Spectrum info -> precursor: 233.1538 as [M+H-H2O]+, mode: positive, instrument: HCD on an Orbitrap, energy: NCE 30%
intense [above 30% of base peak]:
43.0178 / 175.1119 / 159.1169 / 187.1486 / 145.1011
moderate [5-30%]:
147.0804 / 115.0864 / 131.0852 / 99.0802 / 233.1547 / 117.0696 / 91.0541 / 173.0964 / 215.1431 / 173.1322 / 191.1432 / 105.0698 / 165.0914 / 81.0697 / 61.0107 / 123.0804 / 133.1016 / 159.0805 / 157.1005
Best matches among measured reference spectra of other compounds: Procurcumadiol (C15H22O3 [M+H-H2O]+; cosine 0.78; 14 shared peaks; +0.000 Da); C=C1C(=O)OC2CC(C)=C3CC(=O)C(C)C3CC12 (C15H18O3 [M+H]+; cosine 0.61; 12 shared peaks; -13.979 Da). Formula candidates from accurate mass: C15H22O3 (+0.8 ppm), C8H22N6OS (-2.0 ppm), C10H23ClN4O (+4.2 ppm), C9H23N4O2P (+4.9 ppm); 6 CHNOPSFCl formulas within 5 ppm. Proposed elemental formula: C15H22O3. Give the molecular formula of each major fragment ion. 187.1486 C14H19+, 175.1119 C12H15O+, 159.1169 C12H15+, 145.1011 C11H13+, 43.0178 C2H3O+. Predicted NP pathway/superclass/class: Terpenoids / Sesquiterpenoids / Guaiane sesquiterpenoids. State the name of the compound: Aerugidiol. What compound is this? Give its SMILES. CC1=CC(=O)C(=C(C)C)CC2C(C)(O)CCC12O. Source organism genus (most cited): Curcuma.
